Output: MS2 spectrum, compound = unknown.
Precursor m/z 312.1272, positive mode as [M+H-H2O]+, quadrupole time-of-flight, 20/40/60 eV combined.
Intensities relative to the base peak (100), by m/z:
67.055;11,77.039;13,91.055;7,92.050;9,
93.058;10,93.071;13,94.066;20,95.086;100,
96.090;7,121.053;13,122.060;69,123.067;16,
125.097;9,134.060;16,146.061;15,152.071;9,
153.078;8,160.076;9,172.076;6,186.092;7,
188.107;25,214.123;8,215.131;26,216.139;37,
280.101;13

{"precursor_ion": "C15H22NO4S+", "formula": "C15H23NO5S", "groups": "phenol; alcohol; methoxy; aniline nitrogen; sulfonamide; benzene ring", "smiles": "COC(CS(=O)(=O)Nc1c(O)cccc1CO)C1CCCC1"}
